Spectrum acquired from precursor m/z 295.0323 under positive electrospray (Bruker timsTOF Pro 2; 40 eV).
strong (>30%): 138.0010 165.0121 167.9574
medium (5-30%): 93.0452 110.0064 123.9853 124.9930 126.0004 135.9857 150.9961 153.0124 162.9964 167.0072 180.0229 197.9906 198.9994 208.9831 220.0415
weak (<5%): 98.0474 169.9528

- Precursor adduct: [M+H]+
- Molecular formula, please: C11H10N4O2S2
- Name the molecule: 3-methyl-2-{[(5-methyl-1,2,4-oxadiazol-3-yl)methyl]sulfanyl}-3H,4H-thieno[2,3-d]pyrimidin-4-one
- Top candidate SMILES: Cc1nc(CSc2nc3sccc3c(=O)n2C)no1
